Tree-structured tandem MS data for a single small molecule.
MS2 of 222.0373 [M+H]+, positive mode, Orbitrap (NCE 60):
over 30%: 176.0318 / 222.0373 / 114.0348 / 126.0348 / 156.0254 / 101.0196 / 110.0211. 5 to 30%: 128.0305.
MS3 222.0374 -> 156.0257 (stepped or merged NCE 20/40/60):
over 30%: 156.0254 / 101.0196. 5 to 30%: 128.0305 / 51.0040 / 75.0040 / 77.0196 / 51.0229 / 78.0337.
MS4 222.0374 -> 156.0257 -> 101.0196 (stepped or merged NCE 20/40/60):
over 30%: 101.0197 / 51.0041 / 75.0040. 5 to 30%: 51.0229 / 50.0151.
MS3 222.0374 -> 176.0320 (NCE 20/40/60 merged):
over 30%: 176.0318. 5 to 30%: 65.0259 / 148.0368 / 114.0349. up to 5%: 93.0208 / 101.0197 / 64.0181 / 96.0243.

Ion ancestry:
C8H7F3NO3+ -(CH3FO2)-> C7H4F2NO+ -(C2HNO)-> C5H3F2+
C8H7F3NO3+ -(CH2O2)-> C7H5F3NO+
{"formula": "C8H6F3NO3", "smiles": "O=C(O)c1cccn(CC(F)(F)F)c1=O"}
